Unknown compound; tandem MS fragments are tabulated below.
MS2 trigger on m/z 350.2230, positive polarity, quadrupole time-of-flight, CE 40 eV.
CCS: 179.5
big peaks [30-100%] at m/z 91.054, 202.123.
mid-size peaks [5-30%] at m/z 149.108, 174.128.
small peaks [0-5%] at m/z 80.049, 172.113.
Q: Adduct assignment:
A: [M+H]+
Q: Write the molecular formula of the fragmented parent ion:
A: C22H28N3O+
Q: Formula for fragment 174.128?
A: C12H16N+
Q: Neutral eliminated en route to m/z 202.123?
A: C9H12N2
Q: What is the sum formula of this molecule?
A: C22H27N3O
Q: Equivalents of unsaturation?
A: 11
Q: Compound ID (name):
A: 2-[1-(1-benzylpiperidine-4-carbonyl)pyrrolidin-2-yl]pyridine
Q: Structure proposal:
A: O=C(C1CCN(Cc2ccccc2)CC1)N1CCCC1c1ccccn1
